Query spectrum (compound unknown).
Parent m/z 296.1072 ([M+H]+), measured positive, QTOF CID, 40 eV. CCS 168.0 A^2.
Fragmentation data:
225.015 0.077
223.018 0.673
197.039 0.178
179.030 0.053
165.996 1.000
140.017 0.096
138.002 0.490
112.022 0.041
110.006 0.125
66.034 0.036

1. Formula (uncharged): C13H17N3O3S
2. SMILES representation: CC(C)N(C)C(=O)c1cc2c(=O)n(C)c(=O)n(C)c2s1
